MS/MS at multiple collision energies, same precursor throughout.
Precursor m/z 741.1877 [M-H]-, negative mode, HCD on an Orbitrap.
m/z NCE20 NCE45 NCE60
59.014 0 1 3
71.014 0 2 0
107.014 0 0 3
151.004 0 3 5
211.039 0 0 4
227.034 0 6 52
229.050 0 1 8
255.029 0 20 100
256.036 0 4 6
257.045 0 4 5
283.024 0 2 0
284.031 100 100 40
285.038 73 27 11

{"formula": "C32H38O20", "class": "Flavonoid glycosides", "smiles": "OC1COC(OC2C(OC3C(O)C(CO)OC(Oc4c(-c5ccc(O)cc5)oc5cc(O)cc(O)c5c4=O)C3O)OC(CO)C(O)C2O)C(O)C1O"}
